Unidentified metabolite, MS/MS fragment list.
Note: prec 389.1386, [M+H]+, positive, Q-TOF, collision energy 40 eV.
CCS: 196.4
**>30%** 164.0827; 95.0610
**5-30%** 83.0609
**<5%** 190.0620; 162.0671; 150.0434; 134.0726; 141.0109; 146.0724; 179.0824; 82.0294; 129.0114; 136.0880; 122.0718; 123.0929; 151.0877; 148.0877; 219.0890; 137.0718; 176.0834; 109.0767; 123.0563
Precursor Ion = C19H22ClN4O3+
Fragments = 190.0620 C9H8N3O2+, 164.0827 C8H10N3O+, 162.0671 C8H8N3O+, 141.0109 C7H6ClO+, 95.0610 C5H7N2+, 83.0609 C4H7N2+
Formula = C19H21ClN4O3
Smiles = CCC(CNC(=O)c1cc(Cn2cc(C)cn2)on1)Oc1ccccc1Cl
Name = N-[2-(2-chlorophenoxy)butyl]-5-[(4-methyl-1H-pyrazol-1-yl)methyl]-1,2-oxazole-3-carboxamide
